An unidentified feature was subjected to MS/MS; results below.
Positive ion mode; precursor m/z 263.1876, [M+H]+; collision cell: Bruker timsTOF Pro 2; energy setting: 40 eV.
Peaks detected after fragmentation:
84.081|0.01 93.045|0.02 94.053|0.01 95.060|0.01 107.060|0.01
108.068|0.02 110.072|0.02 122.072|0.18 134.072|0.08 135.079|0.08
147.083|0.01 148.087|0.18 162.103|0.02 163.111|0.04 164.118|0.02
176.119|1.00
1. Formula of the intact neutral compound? C14H22N4O
2. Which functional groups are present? tertiary amine, aniline nitrogen, morpholine, pyrrolidine, pyrimidine
3. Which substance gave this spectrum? 4-{[1-(6-methylpyrimidin-4-yl)pyrrolidin-2-yl]methyl}morpholine
4. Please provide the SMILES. Cc1cc(N2CCCC2CN2CCOCC2)ncn1
